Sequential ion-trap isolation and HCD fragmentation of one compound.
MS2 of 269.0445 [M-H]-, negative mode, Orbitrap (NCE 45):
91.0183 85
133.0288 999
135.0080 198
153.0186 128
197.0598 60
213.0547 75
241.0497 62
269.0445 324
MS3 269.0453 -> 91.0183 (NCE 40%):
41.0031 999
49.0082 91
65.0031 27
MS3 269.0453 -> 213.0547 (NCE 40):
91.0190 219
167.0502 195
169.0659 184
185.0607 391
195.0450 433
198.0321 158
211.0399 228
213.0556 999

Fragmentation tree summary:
C15H9O5- -(C9H6O4)-> C6H3O-
C15H9O5- -(C2O2)-> C13H9O3-
1. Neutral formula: C15H10O5
2. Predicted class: Phenylpropanoids and polyketides / Aurone flavonoids
3. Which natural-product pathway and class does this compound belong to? Shikimates and Phenylpropanoids / Flavonoids
4. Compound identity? Sulfuretin
5. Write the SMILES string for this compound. c1cc(O)c(O)cc1C=C1Oc2cc(O)ccc2C1=O
